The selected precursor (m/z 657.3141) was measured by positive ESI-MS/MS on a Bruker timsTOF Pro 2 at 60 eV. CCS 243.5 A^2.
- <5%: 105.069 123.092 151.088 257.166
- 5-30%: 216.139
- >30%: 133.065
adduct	[2M+H]+
formula	C17H20N4O3
groups	carboxylic acid; amide; benzene ring; piperidine
smiles	Cc1ccc(C(=O)N2CCCC(n3cc(C(=O)O)nn3)C2)cc1C
